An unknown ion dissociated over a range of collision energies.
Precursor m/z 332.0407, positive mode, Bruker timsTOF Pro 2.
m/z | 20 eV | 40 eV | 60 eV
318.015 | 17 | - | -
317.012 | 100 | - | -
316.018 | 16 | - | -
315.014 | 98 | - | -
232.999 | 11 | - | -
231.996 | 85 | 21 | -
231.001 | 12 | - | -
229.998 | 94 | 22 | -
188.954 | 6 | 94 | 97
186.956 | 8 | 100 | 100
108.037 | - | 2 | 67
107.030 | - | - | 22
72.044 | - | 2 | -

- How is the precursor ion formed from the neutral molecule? [M+H]+
- What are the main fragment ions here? 315.014 C12H13BrFN2O2+, 229.998 C9H10BrFN+, 186.956 C7H5BrF+, 108.037 C7H5F+, 107.030 C7H4F+
- Which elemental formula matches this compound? C12H15BrFN3O2
- Identify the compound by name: (3-{[(5-bromo-2-fluorophenyl)methyl](methyl)amino}propanoyl)urea
- Tentative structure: CN(CCC(=O)NC(N)=O)Cc1cc(Br)ccc1F
